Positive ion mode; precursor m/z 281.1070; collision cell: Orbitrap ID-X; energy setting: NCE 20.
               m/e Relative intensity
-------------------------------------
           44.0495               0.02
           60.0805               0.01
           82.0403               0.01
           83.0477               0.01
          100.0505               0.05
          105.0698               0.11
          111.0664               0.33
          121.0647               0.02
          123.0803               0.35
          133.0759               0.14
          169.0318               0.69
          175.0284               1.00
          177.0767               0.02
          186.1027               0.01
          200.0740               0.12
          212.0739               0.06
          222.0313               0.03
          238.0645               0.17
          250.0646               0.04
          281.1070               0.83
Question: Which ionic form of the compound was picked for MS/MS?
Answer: [M+H]+
Question: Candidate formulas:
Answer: C12H16N4O2S (+1.2 ppm), C11H18ClFN2O3 (+2.6 ppm), C7H17ClN8S (+4.2 ppm); 14 CHNOPSFCl formulas within 5 ppm
Question: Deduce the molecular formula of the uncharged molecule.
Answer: C12H16N4O2S
Question: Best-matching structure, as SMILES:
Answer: Cc1ccc(S(=O)(=O)N(C)Cc2ncn[nH]2)c(C)c1
